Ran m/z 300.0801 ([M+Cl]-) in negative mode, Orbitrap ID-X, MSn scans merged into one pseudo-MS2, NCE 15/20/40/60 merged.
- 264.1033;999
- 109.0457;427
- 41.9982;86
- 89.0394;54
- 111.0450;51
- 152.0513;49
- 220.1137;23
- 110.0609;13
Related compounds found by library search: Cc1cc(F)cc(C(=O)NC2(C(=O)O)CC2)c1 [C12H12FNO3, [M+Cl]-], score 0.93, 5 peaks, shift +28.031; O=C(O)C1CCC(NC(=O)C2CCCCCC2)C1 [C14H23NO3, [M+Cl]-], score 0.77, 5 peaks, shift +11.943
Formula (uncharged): C14H16FNO3
What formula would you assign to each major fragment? 264.1033 C14H15FNO3-; 152.0513 C8H7FNO-; 111.0450 C6H7O2-; 109.0457 C7H6F-; 89.0394 C7H5-; 41.9982 CNO-
Signature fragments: 41.9982 = cyanate
What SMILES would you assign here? Cc1ccc(F)cc1C(=O)NC1CCC(C(=O)O)C1
